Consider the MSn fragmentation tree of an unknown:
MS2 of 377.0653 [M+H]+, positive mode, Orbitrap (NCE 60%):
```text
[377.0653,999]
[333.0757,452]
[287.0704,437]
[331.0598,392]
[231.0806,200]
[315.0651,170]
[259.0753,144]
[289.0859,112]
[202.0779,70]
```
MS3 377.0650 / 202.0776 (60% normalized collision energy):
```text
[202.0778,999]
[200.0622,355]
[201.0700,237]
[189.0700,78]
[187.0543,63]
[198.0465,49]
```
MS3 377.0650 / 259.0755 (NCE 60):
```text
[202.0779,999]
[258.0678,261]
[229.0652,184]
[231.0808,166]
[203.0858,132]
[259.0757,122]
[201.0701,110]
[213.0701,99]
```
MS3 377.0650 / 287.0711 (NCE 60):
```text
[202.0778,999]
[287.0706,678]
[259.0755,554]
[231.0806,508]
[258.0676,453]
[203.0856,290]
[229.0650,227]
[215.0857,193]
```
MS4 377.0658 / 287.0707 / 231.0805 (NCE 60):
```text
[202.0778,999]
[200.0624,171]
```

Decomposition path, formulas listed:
C21H13O7+, minus C3H2O5 gives C18H11O2+
C21H13O7+, minus C2H2O4 gives C19H11O3+, minus C2O2 gives C17H11O+
FORMULA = C21H12O7
NAME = 6-Carboxyfluorescein
SMILES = C(=O)(O)c1ccc2c(c1)C1(OC2=O)c2ccc(O)cc2Oc2cc(O)ccc21
